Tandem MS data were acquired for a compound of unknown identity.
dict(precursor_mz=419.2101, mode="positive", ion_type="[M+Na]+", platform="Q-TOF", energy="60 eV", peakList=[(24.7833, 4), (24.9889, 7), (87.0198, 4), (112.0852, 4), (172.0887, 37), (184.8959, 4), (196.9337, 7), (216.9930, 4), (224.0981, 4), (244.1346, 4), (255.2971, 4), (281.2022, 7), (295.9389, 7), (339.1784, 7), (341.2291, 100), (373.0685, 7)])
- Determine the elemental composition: C19H32N4O3S
- Please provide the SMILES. C1(C(=O)NCC(C)(C)C2CCCCC2)c2cnn(C)c2CCN1S(C)(=O)=O
